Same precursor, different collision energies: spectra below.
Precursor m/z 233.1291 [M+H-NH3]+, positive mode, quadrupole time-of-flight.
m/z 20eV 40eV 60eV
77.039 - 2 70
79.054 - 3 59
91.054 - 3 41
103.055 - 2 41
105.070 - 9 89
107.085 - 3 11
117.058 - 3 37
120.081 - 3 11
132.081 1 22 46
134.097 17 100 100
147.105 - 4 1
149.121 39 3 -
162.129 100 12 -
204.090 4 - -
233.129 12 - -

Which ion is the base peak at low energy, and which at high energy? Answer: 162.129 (C11H16N+) and 134.097 (C9H12N+), respectively.
{"fragments": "162.129 C11H16N+, 149.121 C10H15N+, 134.097 C9H12N+, 132.081 C9H10N+, 120.081 C8H10N+, 117.058 C8H7N+, 107.085 C8H11+, 105.070 C8H9+", "formula": "C13H19N3O2", "smiles": "CCN(CC(=O)NC(N)=O)c1ccc(C)cc1C", "name": "{2-[(2,4-dimethylphenyl)(ethyl)amino]acetyl}urea"}
